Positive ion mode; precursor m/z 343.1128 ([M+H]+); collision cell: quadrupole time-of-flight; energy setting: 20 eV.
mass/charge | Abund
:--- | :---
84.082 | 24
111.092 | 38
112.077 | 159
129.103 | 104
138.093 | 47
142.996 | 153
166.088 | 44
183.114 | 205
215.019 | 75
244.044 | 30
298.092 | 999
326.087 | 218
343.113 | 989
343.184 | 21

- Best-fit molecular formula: C15H19FN2O4S
- Structure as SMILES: c1cc(F)ccc1S(=O)(=O)CCC(=O)N1CCC(C(N)=O)CC1
- Which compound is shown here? 1-[3-(4-fluorobenzenesulfonyl)propanoyl]piperidine-4-carboxamide
